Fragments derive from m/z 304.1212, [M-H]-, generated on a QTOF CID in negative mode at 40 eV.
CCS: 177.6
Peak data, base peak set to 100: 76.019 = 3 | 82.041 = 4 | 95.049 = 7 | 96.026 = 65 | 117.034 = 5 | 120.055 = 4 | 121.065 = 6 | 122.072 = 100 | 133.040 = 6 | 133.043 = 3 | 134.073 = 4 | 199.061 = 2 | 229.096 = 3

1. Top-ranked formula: C14H16FN5O2
2. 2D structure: Cc1n[nH]c(C2CCC(CNC(=O)c3ccncc3F)O2)n1
